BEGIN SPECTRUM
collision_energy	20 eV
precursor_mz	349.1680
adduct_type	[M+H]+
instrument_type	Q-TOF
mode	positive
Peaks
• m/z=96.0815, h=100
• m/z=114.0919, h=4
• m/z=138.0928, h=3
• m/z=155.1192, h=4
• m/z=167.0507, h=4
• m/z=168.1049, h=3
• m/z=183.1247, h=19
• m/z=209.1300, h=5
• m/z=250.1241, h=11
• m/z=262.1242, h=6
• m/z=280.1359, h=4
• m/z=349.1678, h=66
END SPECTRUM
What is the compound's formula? C17H21FN4O3. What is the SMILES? O=C(CCOc1ccccc1F)N1CCCC(O)(Cn2ccnn2)C1.
